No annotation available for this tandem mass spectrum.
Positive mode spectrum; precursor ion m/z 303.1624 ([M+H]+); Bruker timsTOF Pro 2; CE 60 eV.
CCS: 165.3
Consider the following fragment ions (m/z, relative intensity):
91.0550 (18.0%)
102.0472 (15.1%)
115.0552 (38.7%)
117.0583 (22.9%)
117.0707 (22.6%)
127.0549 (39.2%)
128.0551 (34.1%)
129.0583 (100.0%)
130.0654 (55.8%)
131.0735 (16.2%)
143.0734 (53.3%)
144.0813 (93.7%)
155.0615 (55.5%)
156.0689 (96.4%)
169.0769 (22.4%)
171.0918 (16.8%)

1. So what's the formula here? C16H19FN4O
2. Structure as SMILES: Cc1ccccc1-n1nccc1CN1CC(F)CC1C(N)=O
